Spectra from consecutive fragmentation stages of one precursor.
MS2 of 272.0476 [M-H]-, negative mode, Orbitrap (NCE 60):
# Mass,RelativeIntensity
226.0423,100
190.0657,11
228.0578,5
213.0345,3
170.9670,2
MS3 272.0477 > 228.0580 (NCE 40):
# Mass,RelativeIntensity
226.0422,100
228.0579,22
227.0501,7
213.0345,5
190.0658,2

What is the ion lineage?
C15H11ClNO2- -(CO2)-> C14H11ClN-
- Which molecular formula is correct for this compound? C15H12ClNO2
- Class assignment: Carbazoles
- Common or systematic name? carprofen
- In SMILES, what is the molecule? CC(C(=O)O)c1ccc2c(c1)[nH]c1ccc(Cl)cc12
